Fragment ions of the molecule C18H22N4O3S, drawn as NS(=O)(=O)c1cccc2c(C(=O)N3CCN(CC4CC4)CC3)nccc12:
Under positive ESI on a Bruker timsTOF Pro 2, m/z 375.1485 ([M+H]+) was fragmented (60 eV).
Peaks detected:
207.023 999
161.018 908 C8H5N2S+
234.035 877
162.004 717
134.007 536
154.053 214
278.061 178 C12H12N3O3S+
143.061 165 C9H7N2+
102.034 143
116.050 125
198.080 124 C12H10N2O+
247.054 104 C12H11N2O2S+
189.996 101 C9H4NO2S+
274.066 75 C13H12N3O2S+
246.047 67 C12H10N2O2S+
194.084 58
167.073 56
189.012 53 C9H5N2OS+
Ion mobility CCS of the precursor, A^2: 190.4
